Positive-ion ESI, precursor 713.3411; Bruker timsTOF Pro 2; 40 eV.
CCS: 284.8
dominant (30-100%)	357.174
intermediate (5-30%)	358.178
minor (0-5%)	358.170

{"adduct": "[2M+H]+", "formula": "C19H24N4OS", "fragments": "357.174 C19H25N4OS+", "rdbe": "10"}
